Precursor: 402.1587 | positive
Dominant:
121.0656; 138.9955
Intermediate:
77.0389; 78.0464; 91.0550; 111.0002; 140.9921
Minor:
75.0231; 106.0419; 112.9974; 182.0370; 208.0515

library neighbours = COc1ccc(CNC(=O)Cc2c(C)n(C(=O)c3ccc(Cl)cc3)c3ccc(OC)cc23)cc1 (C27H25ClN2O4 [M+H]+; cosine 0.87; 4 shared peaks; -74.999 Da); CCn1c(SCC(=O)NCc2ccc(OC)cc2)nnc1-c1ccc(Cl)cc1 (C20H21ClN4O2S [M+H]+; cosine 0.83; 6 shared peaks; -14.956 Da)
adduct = [M+H]+
neutral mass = 401.1506
formula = C21H24ClN3O3
fragments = 138.9955 C7H4ClO+, 121.0656 C8H9O+, 111.0002 C6H4Cl+, 91.0550 C7H7+, 78.0464 C6H6+, 77.0389 C6H5+
smiles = COc1ccc(CNC(=O)CN2CCN(C(=O)c3ccccc3Cl)CC2)cc1
name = 2-[4-(2-chlorobenzoyl)piperazin-1-yl]-N-[(4-methoxyphenyl)methyl]acetamide
instrument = Bruker timsTOF Pro 2
collision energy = 60 eV
ccs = 207.4
